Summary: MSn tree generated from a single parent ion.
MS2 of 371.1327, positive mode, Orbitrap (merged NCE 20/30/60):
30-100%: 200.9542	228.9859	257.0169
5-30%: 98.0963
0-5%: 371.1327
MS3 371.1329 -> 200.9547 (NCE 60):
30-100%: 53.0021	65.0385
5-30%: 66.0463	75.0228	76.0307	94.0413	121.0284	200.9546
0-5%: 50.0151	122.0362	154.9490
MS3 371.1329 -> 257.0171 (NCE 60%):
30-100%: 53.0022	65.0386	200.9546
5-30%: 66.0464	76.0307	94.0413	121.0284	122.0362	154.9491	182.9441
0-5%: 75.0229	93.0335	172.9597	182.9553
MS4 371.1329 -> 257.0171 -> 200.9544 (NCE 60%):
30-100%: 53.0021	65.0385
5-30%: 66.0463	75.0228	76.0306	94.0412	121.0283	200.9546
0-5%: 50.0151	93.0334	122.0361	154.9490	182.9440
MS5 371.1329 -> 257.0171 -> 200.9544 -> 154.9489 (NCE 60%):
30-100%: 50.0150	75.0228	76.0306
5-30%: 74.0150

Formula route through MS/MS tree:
C17H28BrN2O2+ -(C6H14N2)-> C11H14BrO2+ -(C4H8)-> C7H6BrO2+ -(CH2O2)-> C6H4Br+
Identify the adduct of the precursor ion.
[M+H]+
What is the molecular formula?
C17H27BrN2O2
Predicted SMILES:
CCOc1cc(CNCC2CCNCC2)cc(Br)c1OCC
